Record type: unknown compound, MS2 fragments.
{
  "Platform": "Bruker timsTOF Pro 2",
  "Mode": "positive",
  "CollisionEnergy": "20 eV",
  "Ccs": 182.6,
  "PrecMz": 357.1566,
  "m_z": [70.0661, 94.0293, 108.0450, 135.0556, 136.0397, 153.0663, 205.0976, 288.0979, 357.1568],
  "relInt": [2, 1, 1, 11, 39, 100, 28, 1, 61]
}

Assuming [M+H]+, what neutral mass results? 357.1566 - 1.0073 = 356.1493 Da.
For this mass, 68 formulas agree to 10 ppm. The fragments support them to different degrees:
C11H20N10O2S +0.5 ppm, 100%
C16H25N2O5P -2.2 ppm, 100%
C18H20N4O4 +2.4 ppm, 100%
Coverage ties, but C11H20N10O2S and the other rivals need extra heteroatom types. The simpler C18H20N4O4 is right (+2.4 ppm; RDBE 11).
How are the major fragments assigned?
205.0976 C11H13N2O2+, loss of C7H8N2O2
153.0663 C7H9N2O2+, loss of C11H12N2O2
136.0397 C7H6NO2+, loss of C11H15N3O2
135.0556 C7H7N2O+, loss of C11H14N2O3
Which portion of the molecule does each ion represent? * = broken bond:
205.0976 *C1CCN(C(=O)c2conc2C2CC2)C1
153.0663 *Oc1ccnc(C(=O)NC)c1
136.0397 *C(=O)c1conc1C1CC1
135.0556 *c1ccnc(C(=O)NC)c1
What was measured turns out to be C1C(Oc2ccnc(C(=O)NC)c2)CCN1C(=O)c1conc1C1CC1, i.e. C18H20N4O4.
